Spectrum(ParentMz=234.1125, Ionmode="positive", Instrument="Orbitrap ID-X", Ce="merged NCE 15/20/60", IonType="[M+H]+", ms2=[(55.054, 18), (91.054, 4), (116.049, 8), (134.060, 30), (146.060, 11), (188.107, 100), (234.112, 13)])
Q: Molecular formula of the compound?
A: C13H15NO3
Q: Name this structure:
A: (2R)-3-methyl-2-(1-oxo-2,3-dihydro-1H-isoindol-2-yl)butanoic acid
Q: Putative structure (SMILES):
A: CC(C)C(C(=O)O)N1Cc2ccccc2C1=O
Q: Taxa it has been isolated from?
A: Hericium erinaceus
